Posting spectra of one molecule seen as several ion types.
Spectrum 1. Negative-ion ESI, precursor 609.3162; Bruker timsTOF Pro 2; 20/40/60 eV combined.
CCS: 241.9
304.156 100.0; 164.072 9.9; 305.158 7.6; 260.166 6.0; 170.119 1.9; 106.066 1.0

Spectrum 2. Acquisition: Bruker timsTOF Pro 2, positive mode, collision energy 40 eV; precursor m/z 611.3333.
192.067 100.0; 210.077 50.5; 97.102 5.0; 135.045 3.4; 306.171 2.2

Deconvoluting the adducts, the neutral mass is 305.1617 from 609.3162 as [2M-H]-; 305.1630 from 611.3333 as [2M+H]+.
{"formula": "C17H23NO4", "fragments": "from the [2M+H]+ precursor, 210.077 C10H12NO4+; 192.067 C10H10NO3+; 135.045 C8H7O2+; 97.102 C7H13+", "smiles": "C1CCC(OCC(=O)NCc2cccc(C(=O)O)c2)C(C)C1", "name": "3-({2-[(2-methylcyclohexyl)oxy]acetamido}methyl)benzoic acid"}
